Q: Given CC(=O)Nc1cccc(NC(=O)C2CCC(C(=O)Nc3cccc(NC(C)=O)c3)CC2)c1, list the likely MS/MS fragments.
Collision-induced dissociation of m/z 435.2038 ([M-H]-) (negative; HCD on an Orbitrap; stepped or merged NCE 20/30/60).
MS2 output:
Big peaks, above 30% of base peak: 107.0606,149.0709,285.1233 | Mid-size peaks, 5-30%: 109.0649,125.0710,133.0397,175.0499,195.0217,243.1127,435.2032 | Small peaks, below 5%: 66.0343,196.0251,215.1167,221.0374,225.1022,350.1531,351.1570,393.1915
